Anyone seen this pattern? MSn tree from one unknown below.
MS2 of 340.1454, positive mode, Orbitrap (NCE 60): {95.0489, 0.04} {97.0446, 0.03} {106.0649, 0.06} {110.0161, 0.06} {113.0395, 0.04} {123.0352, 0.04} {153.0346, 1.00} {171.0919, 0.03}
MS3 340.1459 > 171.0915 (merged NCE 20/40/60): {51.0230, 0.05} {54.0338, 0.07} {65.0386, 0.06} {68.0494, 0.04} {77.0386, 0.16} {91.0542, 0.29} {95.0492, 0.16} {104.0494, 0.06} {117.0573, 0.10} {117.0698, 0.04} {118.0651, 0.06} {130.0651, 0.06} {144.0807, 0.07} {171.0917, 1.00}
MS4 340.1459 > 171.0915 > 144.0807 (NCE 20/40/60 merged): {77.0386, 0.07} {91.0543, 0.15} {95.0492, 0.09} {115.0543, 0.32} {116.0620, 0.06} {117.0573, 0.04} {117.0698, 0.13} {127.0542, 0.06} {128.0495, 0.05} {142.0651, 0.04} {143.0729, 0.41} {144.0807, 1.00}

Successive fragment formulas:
C19H19FN3O2+ -(C8H8FNO2)-> C11H11N2+ -(CHN)-> C10H10N+
Question: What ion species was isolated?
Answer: [M+H]+
Question: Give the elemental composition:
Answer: C19H18FN3O2
Question: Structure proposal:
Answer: COc1ccc(C(=O)NCCc2ccn(-c3ccccc3)n2)c(F)c1
